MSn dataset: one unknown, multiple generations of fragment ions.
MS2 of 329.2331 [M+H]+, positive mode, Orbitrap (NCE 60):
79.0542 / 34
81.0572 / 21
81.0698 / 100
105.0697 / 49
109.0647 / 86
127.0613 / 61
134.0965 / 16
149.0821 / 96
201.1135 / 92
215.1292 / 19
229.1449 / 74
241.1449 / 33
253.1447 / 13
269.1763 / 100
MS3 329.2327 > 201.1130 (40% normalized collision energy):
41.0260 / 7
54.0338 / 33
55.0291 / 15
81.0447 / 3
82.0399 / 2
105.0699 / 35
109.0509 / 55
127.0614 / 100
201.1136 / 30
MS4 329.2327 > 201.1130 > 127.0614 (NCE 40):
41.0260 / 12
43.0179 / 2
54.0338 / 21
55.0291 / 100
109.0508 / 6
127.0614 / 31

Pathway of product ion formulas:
C19H29N4O+ -(C8H16O)-> C11H13N4+
1. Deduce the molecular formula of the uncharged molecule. C19H28N4O
2. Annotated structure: CCn1c(Cc2ccccc2C)nnc1N1CCCC(C)(OC)C1
